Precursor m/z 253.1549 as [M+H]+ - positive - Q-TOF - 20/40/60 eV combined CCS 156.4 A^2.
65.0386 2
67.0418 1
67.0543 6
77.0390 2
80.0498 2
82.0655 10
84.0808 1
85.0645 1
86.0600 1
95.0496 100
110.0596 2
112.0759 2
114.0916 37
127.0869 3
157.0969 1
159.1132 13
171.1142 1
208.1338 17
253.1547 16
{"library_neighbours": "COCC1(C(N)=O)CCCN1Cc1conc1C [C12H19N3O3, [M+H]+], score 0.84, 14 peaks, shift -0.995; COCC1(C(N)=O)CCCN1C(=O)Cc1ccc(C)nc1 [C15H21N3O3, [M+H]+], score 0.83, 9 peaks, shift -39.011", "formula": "C13H20N2O3", "smiles": "COCC1(C(N)=O)CCCN1Cc1occc1C"}
